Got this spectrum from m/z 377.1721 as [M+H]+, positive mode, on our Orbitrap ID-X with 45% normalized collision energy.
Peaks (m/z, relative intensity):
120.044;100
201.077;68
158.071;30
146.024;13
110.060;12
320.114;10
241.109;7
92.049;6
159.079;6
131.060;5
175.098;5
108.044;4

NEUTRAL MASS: 376.1648
CANDIDATE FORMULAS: C20H20N6O2 (+0.1 ppm), C14H25ClF4N4O (-1.3 ppm), C10H26FN6O6P (+3.4 ppm), C15H20F4N6O (+3.6 ppm), C18H25N4O3P (-4.3 ppm); 50 CHNOPSFCl formulas within 5 ppm
FORMULA: C20H20N6O2
SMILES: c1cncn1-c1ncccc1CNC(=O)Nc1cccc(C(=O)NC2CC2)c1
